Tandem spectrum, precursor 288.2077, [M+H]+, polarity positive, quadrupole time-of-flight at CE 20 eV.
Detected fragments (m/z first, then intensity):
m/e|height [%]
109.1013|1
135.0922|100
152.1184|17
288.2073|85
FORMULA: C17H25N3O
SMILES: O=C(CC1CC2CCC1C2)NCc1cc2n(n1)CCCC2
